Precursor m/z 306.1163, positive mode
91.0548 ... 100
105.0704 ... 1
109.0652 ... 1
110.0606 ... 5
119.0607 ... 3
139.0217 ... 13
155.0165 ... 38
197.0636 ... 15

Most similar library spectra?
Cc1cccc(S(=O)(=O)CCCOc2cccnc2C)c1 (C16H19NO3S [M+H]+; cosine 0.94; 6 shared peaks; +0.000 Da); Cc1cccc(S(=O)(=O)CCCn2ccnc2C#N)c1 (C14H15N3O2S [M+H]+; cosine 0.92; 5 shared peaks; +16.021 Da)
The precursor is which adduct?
[M+H]+
Candidate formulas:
C16H19NO3S (+1.5 ppm), C13H20FNO4S (-2.2 ppm), C13H18ClF2N3O (-5.3 ppm), C11H19F4NO2S (+5.8 ppm), C8H15F4N5O3 (-6.8 ppm); 38 CHNOPSFCl formulas within 10 ppm
Suggest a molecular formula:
C16H19NO3S
Assigned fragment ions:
197.0636 C10H13O2S+, 155.0165 C7H7O2S+, 139.0217 C7H7OS+, 110.0606 C6H8NO+, 91.0548 C7H7+
Output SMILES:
O(CCCS(=O)(=O)c1ccc(C)cc1)c1ccc(C)nc1
Instrument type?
Bruker timsTOF Pro 2
CE:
40 eV
CCS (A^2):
173.6
